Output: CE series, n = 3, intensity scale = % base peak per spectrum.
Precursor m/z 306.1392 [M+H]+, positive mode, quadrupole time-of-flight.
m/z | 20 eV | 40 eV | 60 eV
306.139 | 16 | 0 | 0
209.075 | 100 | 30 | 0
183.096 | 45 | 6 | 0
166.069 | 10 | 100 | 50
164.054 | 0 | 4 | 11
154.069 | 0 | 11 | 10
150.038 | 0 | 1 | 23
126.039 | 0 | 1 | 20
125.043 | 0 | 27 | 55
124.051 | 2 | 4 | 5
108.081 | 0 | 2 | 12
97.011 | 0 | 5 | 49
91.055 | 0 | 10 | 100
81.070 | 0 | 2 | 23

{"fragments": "209.075 C10H13N2OS+, 183.096 C9H15N2S+, 166.069 C9H12NS+, 164.054 C9H10NS+, 154.069 C8H12NS+, 150.038 C8H8NS+, 126.039 C6H8NS+, 125.043 C7H9S+", "formula": "C14H19N5OS", "smiles": "Cc1nc2c(s1)CCCC2CNC(=O)Nc1cnn(C)c1", "name": "1-(1-methyl-1H-pyrazol-4-yl)-3-[(2-methyl-4,5,6,7-tetrahydro-1,3-benzothiazol-4-yl)methyl]urea"}
